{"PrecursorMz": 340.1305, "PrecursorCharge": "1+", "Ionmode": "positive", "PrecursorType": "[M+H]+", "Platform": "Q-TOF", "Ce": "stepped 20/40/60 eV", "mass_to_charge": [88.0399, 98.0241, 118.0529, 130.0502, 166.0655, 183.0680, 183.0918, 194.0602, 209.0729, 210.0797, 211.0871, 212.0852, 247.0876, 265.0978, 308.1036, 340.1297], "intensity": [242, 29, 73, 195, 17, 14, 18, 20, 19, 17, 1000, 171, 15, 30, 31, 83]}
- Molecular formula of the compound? C18H17N3O4
- Proposed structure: o1c(-c2ccc(NC(=O)CCNC(=O)OC)cc2)nc2ccccc12
